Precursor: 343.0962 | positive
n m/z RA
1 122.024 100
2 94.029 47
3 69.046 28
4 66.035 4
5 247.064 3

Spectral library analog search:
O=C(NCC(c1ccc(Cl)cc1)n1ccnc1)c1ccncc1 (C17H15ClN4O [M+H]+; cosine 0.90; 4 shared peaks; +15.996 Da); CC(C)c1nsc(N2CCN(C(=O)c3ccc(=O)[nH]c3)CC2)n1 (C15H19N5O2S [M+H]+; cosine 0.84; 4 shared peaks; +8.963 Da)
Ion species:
[M+H]+
Neutral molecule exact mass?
342.0884
Provide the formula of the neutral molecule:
C17H15ClN4O2
MS2 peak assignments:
122.024 C6H4NO2+; 94.029 C5H4NO+; 69.046 C3H5N2+
Any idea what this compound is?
N-[2-(4-chlorophenyl)-2-(1H-imidazol-1-yl)ethyl]-2-oxo-1,2-dihydropyridine-4-carboxamide
Suggested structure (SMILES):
O=C(NCC(c1ccc(Cl)cc1)n1ccnc1)c1cc[nH]c(=O)c1
MS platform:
Bruker timsTOF Pro 2
Energy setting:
40 eV
CCS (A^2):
187.4
